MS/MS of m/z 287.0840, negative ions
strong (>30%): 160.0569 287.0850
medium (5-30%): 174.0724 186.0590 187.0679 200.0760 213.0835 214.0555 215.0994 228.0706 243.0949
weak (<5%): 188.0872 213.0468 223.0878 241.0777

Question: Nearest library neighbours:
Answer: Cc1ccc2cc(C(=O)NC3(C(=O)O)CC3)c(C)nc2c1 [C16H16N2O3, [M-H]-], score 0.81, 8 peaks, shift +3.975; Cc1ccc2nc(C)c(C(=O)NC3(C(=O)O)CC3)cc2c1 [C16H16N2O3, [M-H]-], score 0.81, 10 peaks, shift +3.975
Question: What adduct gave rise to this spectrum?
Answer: [M-H]-
Question: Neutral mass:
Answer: 288.0910
Question: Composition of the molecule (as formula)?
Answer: C15H13FN2O3
Question: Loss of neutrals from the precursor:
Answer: CO2 (carbon dioxide) to 243.0949
Question: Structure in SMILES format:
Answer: Cc1cc(C(=O)NC2(C(=O)O)CC2)c2ccc(F)cc2n1
Question: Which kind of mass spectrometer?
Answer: Bruker timsTOF Pro 2
Question: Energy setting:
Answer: 20 eV
Question: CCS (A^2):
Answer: 169.7
